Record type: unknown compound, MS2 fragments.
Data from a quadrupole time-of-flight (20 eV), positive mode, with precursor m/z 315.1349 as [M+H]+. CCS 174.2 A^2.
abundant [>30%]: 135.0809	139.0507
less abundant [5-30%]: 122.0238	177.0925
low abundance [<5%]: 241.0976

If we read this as [M+H]+, the neutral should be 315.1349 - 1.0073 = 314.1276 Da.
Within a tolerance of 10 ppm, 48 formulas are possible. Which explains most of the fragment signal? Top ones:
C10H18N8O2S +0.9 ppm, 100%
C17H18N2O4 +3.1 ppm, 100%
C12H19ClN6O2 +5.8 ppm, 100%
C11H19N6O3P +6.4 ppm, 100%
C10H15FN8O3 +8.0 ppm, 100%
Equal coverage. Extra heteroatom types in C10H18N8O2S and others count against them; C17H18N2O4 stands (+3.1 ppm, RDBE 10).
Peak-by-peak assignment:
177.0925 C11H13O2+, loss of C6H6N2O2
139.0507 C6H7N2O2+, loss of C11H12O2
135.0809 C9H11O+, loss of C8H8N2O3
122.0238 C6H4NO2+, loss of C11H15NO2
Suggested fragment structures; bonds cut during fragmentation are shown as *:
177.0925 *C(CC(=O)OC)c1ccc(C)cc1
139.0507 *NC(=O)c1cccnc1O
122.0238 *C(=O)c1cccnc1O
What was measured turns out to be c1cc(C(CC(=O)OC)NC(=O)c2cccnc2O)ccc1C, i.e. C17H18N2O4.
